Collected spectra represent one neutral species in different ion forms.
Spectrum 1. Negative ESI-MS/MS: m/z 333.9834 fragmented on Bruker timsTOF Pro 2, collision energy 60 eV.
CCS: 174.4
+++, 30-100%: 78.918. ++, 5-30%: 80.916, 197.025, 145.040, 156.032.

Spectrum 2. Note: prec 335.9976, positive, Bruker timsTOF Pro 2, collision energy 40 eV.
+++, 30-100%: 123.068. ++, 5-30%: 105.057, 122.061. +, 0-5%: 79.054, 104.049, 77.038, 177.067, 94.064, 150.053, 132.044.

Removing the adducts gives 334.9907 from 333.9834 as [M-H]-; 334.9903 from 335.9976 as [M+H]+.
Question: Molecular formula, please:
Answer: C13H10BrN3O3
Question: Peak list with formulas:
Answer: from the [M-H]- precursor, 78.918 Br-
Question: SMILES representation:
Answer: CCc1cc(-c2nc(-c3ccc(Br)o3)no2)cc(=O)[nH]1
Question: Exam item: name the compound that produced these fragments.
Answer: 4-[3-(5-bromofuran-2-yl)-1,2,4-oxadiazol-5-yl]-6-ethyl-1,2-dihydropyridin-2-one
